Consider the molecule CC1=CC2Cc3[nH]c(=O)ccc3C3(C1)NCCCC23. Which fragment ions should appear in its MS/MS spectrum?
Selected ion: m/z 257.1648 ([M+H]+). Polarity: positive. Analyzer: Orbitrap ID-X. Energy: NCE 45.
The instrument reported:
240.1384: 100% / 198.0914: 62% / 257.1649: 39% / 212.1071: 36% / 146.0600: 34% / 160.0757: 26% / 214.1228: 25% / 184.0758: 24% / 158.0601: 22% / 148.0756: 22% / 134.0600: 17% / 107.0854: 14% / 172.0758: 13% / 93.0698: 12% / 199.0991: 12%
